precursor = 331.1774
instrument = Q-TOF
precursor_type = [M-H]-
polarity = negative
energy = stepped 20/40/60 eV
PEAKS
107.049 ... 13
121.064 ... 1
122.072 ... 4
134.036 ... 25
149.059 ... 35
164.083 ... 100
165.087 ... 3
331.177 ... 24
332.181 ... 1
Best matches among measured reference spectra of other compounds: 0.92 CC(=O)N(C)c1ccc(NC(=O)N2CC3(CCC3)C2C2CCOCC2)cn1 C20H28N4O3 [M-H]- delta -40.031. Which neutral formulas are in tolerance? C17H24N4O3 (-0.5 ppm), C14H28ClF3N2O (+1.4 ppm), C15H21FN8 (-8.0 ppm), C17H24F4N2 (-8.7 ppm); 25 CHNOPSFCl formulas within 10 ppm. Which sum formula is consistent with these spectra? C17H24N4O3. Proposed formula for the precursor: C17H23N4O3-. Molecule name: N-methyl-N-(5-{[(octahydro-1-benzofuran-4-yl)carbamoyl]amino}pyridin-2-yl)acetamide. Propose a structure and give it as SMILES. CC(=O)N(C)c1ccc(NC(=O)NC2CCCC3OCCC23)cn1.
